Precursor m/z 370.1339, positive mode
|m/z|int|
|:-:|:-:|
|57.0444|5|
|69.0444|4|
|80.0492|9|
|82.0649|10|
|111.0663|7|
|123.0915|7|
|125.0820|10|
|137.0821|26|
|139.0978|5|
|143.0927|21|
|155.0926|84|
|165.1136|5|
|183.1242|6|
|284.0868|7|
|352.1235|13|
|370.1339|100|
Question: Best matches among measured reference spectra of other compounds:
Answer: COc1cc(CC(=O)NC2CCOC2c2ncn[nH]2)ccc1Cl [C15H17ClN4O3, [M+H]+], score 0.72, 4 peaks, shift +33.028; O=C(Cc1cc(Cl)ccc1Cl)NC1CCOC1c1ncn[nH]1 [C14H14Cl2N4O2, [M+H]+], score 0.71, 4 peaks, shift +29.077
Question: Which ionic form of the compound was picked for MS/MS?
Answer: [M+H]+
Question: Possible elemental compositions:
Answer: C15H20FN5O3S (-1.3 ppm), C10H23N7O4S2 (+3.6 ppm), C15H18ClF2N7 (-3.8 ppm), C14H25Cl2F4NO (+4.6 ppm); 45 CHNOPSFCl formulas within 5 ppm
Question: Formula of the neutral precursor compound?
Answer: C15H20FN5O3S
Question: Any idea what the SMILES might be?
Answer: OC(C)c1nnc(N2CCN(S(=O)(=O)c3ccc(F)cc3)CC2)n1C
Question: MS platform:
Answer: Orbitrap ID-X
Question: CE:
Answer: merged NCE 20/45/60
